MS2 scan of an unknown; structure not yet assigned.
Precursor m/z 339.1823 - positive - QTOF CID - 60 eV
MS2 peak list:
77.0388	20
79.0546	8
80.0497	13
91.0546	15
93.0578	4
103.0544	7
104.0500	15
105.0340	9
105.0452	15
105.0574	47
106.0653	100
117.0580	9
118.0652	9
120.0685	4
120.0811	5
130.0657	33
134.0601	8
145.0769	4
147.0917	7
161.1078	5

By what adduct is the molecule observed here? [M+H]+
Theoretical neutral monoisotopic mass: 338.1743
What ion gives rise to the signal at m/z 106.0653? C7H8N+
Diagnostic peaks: 105.0340 = benzoyl; 91.0546 = benzyl/tropylium; 77.0388 = phenyl
Composition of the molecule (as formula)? C19H22N4O2
What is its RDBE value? 11
Canonical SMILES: CN1C(=O)CC(CNCc2ccc(C(N)=O)cc2)C1c1ccncc1
